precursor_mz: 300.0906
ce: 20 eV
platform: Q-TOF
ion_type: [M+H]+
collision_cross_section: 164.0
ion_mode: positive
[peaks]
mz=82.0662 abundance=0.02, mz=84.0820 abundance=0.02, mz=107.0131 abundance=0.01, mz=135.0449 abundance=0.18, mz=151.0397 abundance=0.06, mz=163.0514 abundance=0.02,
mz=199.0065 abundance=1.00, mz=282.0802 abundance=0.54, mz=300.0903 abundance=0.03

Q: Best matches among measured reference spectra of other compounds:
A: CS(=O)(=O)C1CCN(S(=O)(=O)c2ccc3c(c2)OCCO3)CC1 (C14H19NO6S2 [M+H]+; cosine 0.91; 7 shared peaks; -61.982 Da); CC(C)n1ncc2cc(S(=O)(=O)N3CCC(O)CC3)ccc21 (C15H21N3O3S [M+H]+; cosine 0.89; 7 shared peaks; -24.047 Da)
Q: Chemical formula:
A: C13H17NO5S
Q: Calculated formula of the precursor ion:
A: C13H18NO5S+
Q: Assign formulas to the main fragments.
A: 282.0802 C13H16NO4S+, 199.0065 C8H7O4S+, 135.0449 C8H7O2+
Q: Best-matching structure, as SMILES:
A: O=S(=O)(c1ccc2c(c1)OCCO2)N1CCC(C)(O)C1
